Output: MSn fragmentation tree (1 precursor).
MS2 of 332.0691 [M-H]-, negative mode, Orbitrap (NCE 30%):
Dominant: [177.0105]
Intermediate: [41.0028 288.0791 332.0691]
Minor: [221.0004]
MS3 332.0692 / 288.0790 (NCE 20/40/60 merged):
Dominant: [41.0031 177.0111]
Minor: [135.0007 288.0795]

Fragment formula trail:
C17H15ClNO4-, minus CO2 gives C16H15ClNO2-
FORMULA: C17H16ClNO4
SMILES: O=C(O)C1CCCN(C(=O)c2ccc(-c3ccccc3Cl)o2)C1
NAME: 1-[5-(2-chlorophenyl)furan-2-carbonyl]piperidine-3-carboxylic acid
